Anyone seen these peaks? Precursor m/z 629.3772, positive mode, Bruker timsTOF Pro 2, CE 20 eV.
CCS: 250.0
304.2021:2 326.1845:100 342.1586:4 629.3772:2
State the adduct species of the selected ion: [2M+Na]+. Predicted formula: C17H25N3O2. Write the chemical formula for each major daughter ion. 326.1845 C17H25N3NaO2+.
